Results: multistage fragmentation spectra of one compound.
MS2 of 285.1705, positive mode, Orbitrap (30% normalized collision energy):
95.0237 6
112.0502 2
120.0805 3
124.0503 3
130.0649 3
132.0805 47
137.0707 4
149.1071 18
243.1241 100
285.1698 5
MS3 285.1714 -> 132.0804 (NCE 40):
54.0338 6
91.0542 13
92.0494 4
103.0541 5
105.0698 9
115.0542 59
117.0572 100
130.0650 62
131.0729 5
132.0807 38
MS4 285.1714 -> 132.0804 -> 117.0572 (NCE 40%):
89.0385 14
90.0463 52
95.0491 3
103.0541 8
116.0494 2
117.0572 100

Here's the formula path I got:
C16H21N4O+ -(C7H11N3O)-> C9H10N+ -(CH3)-> C8H7N+
Note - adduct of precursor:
[M+H]+
Which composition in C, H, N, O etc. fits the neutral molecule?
C16H20N4O
Top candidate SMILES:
CC(C)n1nccc1C(=O)N1CCCC1c1cccnc1
